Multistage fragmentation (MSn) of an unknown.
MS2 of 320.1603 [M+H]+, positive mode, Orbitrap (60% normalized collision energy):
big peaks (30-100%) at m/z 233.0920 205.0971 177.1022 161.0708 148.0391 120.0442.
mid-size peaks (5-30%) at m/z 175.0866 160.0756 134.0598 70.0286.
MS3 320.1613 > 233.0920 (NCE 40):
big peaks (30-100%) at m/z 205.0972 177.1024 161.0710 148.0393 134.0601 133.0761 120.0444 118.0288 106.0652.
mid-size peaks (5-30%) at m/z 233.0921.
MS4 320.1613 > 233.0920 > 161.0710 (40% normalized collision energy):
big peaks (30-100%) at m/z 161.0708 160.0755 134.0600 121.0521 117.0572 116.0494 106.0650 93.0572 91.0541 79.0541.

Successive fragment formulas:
C16H22N3O4+ -(C4H9NO)-> C12H13N2O3+ -(C3H4O2)-> C9H9N2O+
What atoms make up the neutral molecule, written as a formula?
C16H21N3O4
Molecule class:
Benzene and substituted derivatives / Benzoic acids and derivatives
Which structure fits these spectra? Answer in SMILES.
Nc1cc(C(=O)N2CCOCC2)cc(C(=O)N2CCOCC2)c1
What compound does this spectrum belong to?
3,5-bis(4-morpholinylcarbonyl)phenylamine
